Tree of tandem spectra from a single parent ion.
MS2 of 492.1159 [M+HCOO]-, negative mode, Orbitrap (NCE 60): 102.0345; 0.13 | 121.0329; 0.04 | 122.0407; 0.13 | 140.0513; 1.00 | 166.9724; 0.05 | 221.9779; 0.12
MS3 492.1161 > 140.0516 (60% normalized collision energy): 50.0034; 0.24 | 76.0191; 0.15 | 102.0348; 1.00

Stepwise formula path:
C23H24ClFN3O4S- -(C16H17ClN2O3S)-> C7H7FNO-
Formula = C22H23ClFN3O2S
Smiles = CC(C)(C)c1nc(-c2cccc(Cl)c2)c(CNC(=O)Nc2ccc(CO)c(F)c2)s1
